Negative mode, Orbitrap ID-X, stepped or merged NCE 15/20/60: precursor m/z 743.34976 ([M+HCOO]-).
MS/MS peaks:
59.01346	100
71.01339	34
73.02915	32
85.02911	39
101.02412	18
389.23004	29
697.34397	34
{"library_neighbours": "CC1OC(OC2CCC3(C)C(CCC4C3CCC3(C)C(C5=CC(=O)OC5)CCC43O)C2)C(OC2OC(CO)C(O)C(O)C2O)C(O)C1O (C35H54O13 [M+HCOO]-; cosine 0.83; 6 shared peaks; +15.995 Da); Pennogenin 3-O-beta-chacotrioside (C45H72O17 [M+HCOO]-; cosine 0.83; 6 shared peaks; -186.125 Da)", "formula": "C35H54O14", "fragments": "697.34397 C35H53O14-; 101.02412 C4H5O3-; 85.02911 C4H5O2-; 73.02915 C3H5O2-; 71.01339 C3H3O2-; 59.01346 C2H3O2-", "np_class": "Terpenoids; Steroids", "smiles": "CC1OC(OC2CCC3(CO)C(CCC4C3CCC3(C)C(C5=CC(=O)OC5)CCC43O)C2)C(O)C(O)C1OC1OC(CO)C(O)C(O)C1O", "name": "Antiaroside b"}
